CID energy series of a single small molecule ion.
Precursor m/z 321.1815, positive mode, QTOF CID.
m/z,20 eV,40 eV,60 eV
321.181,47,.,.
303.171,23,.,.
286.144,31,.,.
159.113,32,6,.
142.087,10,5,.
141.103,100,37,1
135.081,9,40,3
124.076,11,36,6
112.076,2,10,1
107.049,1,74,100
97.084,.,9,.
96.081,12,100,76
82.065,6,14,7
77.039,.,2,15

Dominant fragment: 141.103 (C7H13N2O+) at low energy, 107.049 (C7H7O+) at high energy.
1. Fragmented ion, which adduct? [M+H]+
2. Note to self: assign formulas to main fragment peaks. 303.171 C17H23N2O3+; 286.144 C17H20NO3+; 159.113 C7H15N2O2+; 141.103 C7H13N2O+; 135.081 C9H11O+; 124.076 C7H10NO+; 107.049 C7H7O+; 96.081 C6H10N+
3. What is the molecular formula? C17H24N2O4
4. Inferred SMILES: CCOc1ccc(CC(=O)N2CCCC(O)(CC(N)=O)C2)cc1
5. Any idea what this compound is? 2-{1-[2-(4-ethoxyphenyl)acetyl]-3-hydroxypiperidin-3-yl}acetamide
